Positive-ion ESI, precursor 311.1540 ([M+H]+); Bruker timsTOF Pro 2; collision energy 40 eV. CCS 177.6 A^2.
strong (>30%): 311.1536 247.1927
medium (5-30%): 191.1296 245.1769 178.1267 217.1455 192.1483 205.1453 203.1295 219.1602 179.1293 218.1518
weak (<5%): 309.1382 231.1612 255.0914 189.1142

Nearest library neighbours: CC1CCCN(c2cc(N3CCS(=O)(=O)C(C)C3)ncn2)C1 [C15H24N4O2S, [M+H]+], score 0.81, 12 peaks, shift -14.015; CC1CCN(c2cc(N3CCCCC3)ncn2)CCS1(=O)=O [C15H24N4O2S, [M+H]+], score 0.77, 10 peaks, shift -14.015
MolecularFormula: C14H22N4O2S
What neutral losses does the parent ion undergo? O2S (sulfur dioxide) to 247.1927
Give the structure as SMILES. CC1CN(c2cc(N3CCCCC3)ncn2)CCS1(=O)=O
